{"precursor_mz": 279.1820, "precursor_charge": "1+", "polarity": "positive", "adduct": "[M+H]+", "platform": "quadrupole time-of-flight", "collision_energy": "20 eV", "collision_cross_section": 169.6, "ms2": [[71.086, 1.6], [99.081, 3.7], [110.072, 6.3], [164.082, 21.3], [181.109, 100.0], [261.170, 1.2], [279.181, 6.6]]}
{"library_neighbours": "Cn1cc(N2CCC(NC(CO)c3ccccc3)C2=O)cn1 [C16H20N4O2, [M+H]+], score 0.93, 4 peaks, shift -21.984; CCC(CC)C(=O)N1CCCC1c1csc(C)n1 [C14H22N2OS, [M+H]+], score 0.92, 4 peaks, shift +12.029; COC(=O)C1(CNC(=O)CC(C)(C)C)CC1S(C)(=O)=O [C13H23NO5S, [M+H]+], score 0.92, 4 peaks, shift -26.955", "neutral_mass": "278.1743", "formula": "C14H22N4O2", "smiles": "Cn1cc(N2CCC(NC(=O)CC(C)(C)C)C2=O)cn1"}
